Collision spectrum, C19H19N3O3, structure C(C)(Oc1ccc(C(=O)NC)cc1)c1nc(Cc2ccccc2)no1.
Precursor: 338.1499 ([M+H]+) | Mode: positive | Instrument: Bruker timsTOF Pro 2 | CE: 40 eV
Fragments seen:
91.055[1.00] (C7H7+)
93.034[0.08] (C6H5O+)
93.070[0.08] (C7H9+)
95.049[0.07] (C6H7O+)
103.018[0.20] (C7H3O+)
106.066[0.13] (C7H8N+)
119.050[0.12] (C8H7O+)
121.029[0.71] (C7H5O2+)
132.069[0.11] (C8H8N2+)
133.076[0.14] (C8H9N2+)
134.061[0.11] (C8H8NO+)
147.044[0.11] (C9H7O2+)
150.092[0.39] (C9H12NO+)
152.071[0.09] (C8H10NO2+)
159.092[0.07] (C10H11N2+)
178.087[0.14] (C10H12NO2+)
CCS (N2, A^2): 175.1
